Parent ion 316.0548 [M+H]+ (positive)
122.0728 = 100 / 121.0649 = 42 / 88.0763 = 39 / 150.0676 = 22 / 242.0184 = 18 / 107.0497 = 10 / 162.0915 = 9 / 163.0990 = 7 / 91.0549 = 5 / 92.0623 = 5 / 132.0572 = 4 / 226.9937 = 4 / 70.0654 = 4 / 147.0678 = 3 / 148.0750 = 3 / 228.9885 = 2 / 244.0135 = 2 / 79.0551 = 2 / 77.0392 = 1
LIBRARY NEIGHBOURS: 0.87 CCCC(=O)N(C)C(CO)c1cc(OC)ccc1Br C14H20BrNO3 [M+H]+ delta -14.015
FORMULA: C13H18BrNO3
PRECURSOR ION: C13H19BrNO3+
SMILES: CCC(=O)N(C)C(CO)c1cc(OC)ccc1Br
NAME: N-[1-(2-bromo-5-methoxyphenyl)-2-hydroxyethyl]-N-methylpropanamide
INSTRUMENT: Bruker timsTOF Pro 2
COLLISION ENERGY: 40 eV
CCS: 234.9
